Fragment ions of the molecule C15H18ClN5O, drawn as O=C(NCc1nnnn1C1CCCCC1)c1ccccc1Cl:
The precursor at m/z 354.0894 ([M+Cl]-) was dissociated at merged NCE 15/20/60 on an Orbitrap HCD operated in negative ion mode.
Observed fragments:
- 42.0094  19
- 123.0921  24
- 318.1117  100 [C15H17ClN5O-]
- 354.0865  26
